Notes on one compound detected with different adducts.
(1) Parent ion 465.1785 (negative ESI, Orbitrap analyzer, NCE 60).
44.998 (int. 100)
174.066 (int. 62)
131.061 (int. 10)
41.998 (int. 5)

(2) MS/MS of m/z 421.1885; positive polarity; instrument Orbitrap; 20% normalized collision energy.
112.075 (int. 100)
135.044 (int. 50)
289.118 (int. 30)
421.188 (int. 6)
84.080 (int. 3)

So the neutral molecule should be 420.1803 from 465.1785 as [M+HCOO]-; 420.1812 from 421.1885 as [M+H]+.
FORMULA	C23H24N4O4
FRAGMENTS	from the [M+HCOO]- precursor, 44.998 CHO2-; 41.998 CNO-
SMILES	Cc1ccccc1-c1noc(N2CCC(C(=O)NCc3ccc4c(c3)OCO4)CC2)n1
NAME	N-[(2H-1,3-BENZODIOXOL-5-YL)METHYL]-1-[3-(2-METHYLPHENYL)-1,2,4-OXADIAZOL-5-YL]PIPERIDINE-4-CARBOXAMIDE
